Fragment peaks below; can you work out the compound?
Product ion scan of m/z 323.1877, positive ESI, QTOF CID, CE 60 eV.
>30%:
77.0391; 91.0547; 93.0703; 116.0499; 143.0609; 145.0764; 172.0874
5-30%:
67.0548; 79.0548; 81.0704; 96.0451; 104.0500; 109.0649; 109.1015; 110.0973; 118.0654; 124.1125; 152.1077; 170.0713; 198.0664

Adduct [M+H]+ -> M = 323.1877 - 1.0073 = 322.1804 Da
Even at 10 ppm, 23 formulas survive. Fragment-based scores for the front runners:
C16H23FN4O2 -0.3 ppm, 94%
C19H22N4O +3.3 ppm, 100%
C12H19FN10 +8.1 ppm, 96%
Under C19H22N4O, m/z 152.1077 reads as C9H14NO+; under C12H19FN10 it has no valid formula.
Fragment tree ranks C19H22N4O first (+3.3 ppm, RDBE 11).
Annotated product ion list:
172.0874 C10H10N3+, loss of C9H13NO
93.0703 C7H9+, loss of C12H14N4O
91.0547 C7H7+, loss of C12H16N4O
81.0704 C6H9+, loss of C13H14N4O
77.0391 C6H5+, loss of C13H18N4O; phenyl
Pieces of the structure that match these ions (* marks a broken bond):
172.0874 *Nc1cnc(-c2ccccc2)nc1
77.0391 *c1ccccc1
Solution: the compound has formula C19H22N4O and SMILES O=C(CC1CC2CCC(C1)N2)Nc1cnc(-c2ccccc2)nc1.
